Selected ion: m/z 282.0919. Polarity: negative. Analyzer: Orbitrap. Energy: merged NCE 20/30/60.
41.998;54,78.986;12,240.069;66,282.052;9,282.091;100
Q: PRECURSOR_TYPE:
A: [M-H]-
Q: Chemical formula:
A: C12H17N3O3S
Q: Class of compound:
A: Lipids and lipid-like molecules > Prenol lipids > Monoterpenoids
Q: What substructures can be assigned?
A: sulfone, guanidine, benzene ring
Q: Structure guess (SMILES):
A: CC(C)c1ccc(C(=O)N=C(N)N)cc1S(C)(=O)=O
Q: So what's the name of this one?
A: N-carbamimidoyl-3-methylsulfonyl-4-propan-2-ylbenzamide
